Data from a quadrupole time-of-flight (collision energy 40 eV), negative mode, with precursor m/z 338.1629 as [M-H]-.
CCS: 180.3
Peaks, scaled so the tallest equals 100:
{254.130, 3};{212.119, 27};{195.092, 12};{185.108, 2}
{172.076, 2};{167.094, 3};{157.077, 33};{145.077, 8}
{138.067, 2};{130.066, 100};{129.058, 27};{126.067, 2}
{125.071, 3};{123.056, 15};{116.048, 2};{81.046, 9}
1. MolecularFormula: C18H21N5O2
2. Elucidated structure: CC(=O)NC1(c2nc(C)no2)CCN(Cc2cccc3cc[nH]c23)C1
